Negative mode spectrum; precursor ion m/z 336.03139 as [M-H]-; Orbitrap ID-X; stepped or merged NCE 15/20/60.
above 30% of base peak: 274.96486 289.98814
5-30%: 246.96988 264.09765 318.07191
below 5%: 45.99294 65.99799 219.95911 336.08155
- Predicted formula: C15H13Cl2N3O2
- Which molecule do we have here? KH-CB19
- Tentative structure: CCOC(=O)c1c(C(C#N)=CN)c2ccc(Cl)c(Cl)c2n1C
